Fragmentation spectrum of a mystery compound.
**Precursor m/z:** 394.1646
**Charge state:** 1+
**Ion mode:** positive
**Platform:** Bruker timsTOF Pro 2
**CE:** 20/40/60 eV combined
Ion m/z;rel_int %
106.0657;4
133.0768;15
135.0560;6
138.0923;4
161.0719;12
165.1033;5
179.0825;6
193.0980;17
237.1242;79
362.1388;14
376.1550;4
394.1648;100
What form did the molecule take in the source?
[M+H]+
Determine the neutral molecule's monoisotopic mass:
393.1568
Interpreted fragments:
237.1242 C12H17N2O3+; 193.0980 C10H13N2O2+; 133.0768 C8H9N2+
Peak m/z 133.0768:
C8H9N2+
Elemental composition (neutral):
C18H24ClN5O3
What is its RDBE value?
9
What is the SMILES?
COCCn1nc2c(c1C(=O)N1CC(n3cc(Cl)cn3)C1)CC(C)OC2C
